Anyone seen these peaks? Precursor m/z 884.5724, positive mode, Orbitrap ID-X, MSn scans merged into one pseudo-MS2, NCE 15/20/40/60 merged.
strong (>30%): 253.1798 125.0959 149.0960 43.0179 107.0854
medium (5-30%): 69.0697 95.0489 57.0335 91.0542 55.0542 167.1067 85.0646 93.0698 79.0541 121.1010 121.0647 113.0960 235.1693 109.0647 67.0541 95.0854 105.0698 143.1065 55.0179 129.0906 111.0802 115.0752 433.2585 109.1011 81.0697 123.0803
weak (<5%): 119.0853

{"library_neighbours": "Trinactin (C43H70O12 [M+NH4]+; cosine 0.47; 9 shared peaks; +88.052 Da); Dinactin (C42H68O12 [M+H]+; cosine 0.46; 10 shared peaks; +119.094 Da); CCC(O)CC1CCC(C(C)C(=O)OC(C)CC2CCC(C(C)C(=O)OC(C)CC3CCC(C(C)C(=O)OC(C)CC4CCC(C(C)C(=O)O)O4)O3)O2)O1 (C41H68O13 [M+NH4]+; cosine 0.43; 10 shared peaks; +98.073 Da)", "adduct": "[M+NH4]+", "formula": "C47H78O14", "fragments": "253.1798 C15H25O3+; 149.0960 C10H13O+; 125.0959 C8H13O+; 69.0697 C5H9+; 43.0179 C2H3O+", "diagnostic_ions": "69.0697 = prenyl cation", "class": "Fatty Acyls / Fatty acids and conjugates", "smiles": "COC1CCC(OC2CC(C3(C)CCC4(CC(O)C(C)C(C(C)C=C(C)C(=O)C(C)CC(C)C(=O)O)O4)O3)OC3(OC(C4OC(O)(CO)C(C)CC4C)CC3C)C2C)OC1C", "name": "Dianemycin", "main_family": "Streptomycetaceae"}
